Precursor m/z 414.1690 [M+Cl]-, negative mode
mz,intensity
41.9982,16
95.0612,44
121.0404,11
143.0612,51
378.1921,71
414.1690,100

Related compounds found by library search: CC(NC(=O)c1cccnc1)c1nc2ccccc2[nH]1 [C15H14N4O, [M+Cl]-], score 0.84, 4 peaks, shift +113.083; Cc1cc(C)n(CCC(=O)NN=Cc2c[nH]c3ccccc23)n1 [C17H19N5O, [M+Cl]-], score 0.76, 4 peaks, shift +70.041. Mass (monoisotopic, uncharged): 379.2008. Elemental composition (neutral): C21H25N5O2. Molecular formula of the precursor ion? C21H25ClN5O2-. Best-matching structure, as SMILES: Cc1cc(CC(=O)NC2CC(Cn3ccnc3-c3ccccc3)CC2O)n[nH]1. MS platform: Orbitrap ID-X, MSn scans merged into one pseudo-MS2. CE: stepped or merged NCE 15/20/40/60.
